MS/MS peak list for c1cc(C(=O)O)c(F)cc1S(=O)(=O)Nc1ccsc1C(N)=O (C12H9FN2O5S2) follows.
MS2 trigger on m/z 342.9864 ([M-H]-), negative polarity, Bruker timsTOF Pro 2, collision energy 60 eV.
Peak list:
Large [>30%]:
98.0070 [C4H4NS-] 96.9990 [C4H3NS-]
Medium [5-30%]:
95.0302 [C6H4F-] 111.0247 [C6H4FO-] 160.0564 171.0143 158.0407 94.0227 [C6H3F-] 143.9578 [C4H2NOS2-] 75.0242 [C6H3-]
Small [<5%]:
134.0407 190.0126 70.9833 91.0188 [C6H3O-] 192.0284
CCS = 168.0
